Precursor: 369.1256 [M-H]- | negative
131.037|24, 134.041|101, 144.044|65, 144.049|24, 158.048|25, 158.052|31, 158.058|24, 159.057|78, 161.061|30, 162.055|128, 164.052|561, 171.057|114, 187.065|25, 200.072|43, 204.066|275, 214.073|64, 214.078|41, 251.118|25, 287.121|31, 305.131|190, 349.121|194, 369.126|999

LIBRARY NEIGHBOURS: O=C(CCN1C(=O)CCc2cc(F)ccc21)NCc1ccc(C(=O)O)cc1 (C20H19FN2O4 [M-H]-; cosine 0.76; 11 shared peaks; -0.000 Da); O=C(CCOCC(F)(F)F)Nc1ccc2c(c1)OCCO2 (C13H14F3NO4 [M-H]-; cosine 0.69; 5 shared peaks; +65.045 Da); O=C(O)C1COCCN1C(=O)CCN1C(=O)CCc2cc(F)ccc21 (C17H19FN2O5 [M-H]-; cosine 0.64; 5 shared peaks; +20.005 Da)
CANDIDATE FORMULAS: C20H19FN2O4 (0.0 ppm), C14H21F3N2O6 (-6.2 ppm), C15H25F2O6P (-7.6 ppm), C17H29Cl2FOS (+7.7 ppm); 104 CHNOPSFCl formulas within 10 ppm
FORMULA: C20H19FN2O4
FRAGMENTS: 349.121 C20H17N2O4-, 204.066 C11H10NO3-, 164.052 C9H7FNO-
SMILES: O=C(CCN1C(=O)CCc2cc(F)ccc21)NCc1cccc(C(=O)O)c1
NAME: 3-{[3-(6-fluoro-2-oxo-1,2,3,4-tetrahydroquinolin-1-yl)propanamido]methyl}benzoic acid
INSTRUMENT: Bruker timsTOF Pro 2
COLLISION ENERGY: 20/40/60 eV combined
CCS: 183.9
